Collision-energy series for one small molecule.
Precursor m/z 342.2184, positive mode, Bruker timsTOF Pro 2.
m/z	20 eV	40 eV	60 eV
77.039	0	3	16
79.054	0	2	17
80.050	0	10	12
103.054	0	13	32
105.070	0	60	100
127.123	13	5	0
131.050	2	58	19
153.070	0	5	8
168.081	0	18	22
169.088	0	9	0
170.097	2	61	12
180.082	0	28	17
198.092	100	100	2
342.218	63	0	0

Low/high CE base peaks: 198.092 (C13H12NO+) / 105.070 (C8H9+).
Adduct	[M+H]+
Formula	C20H27N3O2
Smiles	c1cccc(CCn2cccc2C(=O)N2CCN(CC(C)O)CC2)c1
